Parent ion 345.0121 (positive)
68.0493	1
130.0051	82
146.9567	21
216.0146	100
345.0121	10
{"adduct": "[M+H]+", "formula": "C13H13ClN2O3S2", "fragments": "216.0146 C8H10NO2S2+; 146.9567 C4H3O2S2+; 130.0051 C5H5ClNO+", "smiles": "O=S(=O)(c1cccs1)N1CCC(Oc2ccncc2Cl)C1", "instrument": "Orbitrap ID-X", "collision_energy": "NCE 20"}
